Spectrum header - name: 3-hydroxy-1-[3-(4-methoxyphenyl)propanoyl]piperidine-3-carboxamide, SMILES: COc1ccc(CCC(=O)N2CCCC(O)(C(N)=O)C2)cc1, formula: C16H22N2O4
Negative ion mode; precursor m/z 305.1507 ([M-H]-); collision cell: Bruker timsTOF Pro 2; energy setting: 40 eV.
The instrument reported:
# mz | INTENSITY | Annotation
80.0509 | 10 | C5H6N-
84.0470 | 3 | C4H6NO-
93.0372 | 3 | 
96.0456 | 6 | C5H6NO-
98.0617 | 46 | C5H8NO-
107.0630 | 3 | C6H7N2-
125.0716 | 19 | C6H9N2O-
143.0825 | 100 | C6H11N2O2-
143.0881 | 13 | 
146.0371 | 5 | C9H6O2-
159.0447 | 4 | C10H7O2-
161.0637 | 3 | 
175.0763 | 7 | C11H11O2-
260.1324 | 4 | 
